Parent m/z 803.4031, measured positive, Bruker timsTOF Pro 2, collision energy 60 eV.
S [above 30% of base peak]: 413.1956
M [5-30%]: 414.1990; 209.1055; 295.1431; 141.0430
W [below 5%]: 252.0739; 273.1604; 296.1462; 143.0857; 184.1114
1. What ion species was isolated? [2M+Na]+
2. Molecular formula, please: C23H26N4O2
3. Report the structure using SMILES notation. Cc1ccc(CC2CN(C(=O)NCC(C)c3nc(-c4ccccc4)no3)C2)cc1
